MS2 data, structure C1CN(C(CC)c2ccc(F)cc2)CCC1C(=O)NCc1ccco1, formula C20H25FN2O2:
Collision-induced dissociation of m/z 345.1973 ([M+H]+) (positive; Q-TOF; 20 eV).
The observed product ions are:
109.046   13 C7H6F+; 112.077   17 C6H10NO+; 137.077   38 C9H10F+; 209.129   62 C11H17N2O2+; 345.198   100 C20H26FN2O2+
